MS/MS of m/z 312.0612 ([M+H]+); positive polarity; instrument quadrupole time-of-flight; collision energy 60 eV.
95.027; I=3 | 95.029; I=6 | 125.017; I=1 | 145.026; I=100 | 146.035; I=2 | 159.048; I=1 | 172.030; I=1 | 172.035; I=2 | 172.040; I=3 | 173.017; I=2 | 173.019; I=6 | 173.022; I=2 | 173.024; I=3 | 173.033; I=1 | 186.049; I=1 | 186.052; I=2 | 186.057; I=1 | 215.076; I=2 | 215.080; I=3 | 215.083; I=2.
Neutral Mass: 311.0551
Formula: C10H12F3N3O3S
Precursor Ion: C10H13F3N3O3S+
Groups: amide, sulfonamide, benzene ring, trifluoromethyl
Smiles: c1cc(C(F)(F)F)ccc1C(=O)NCCNS(N)(=O)=O
